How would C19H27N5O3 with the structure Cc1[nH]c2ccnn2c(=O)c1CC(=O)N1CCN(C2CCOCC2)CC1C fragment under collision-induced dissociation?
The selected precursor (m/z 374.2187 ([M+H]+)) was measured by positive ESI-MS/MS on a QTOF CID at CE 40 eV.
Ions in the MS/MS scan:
m/z 190.062=9(C9H8N3O2+) 185.166=18(C10H21N2O+) 162.067=100(C8H8N3O+) 134.061=3(C8H8NO+) 113.108=4(C6H13N2+) 101.108=4(C5H13N2+).
CCS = 185.6
